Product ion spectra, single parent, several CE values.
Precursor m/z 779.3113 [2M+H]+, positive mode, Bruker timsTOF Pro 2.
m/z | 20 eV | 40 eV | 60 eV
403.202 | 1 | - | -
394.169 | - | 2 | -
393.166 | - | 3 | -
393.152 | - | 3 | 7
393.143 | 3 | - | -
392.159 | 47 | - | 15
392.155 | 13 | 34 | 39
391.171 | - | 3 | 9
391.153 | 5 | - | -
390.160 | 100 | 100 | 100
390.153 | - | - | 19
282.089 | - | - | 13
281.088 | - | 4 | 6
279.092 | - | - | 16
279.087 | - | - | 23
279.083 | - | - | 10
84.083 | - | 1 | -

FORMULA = C20H24ClN3O3
NAME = 1-{2-[1-(3-chloro-4-methylphenyl)-3,5-dimethyl-1H-pyrazol-4-yl]acetyl}piperidine-2-carboxylic acid
SMILES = c1(C)ccc(-n2nc(C)c(CC(=O)N3CCCCC3C(=O)O)c2C)cc1Cl
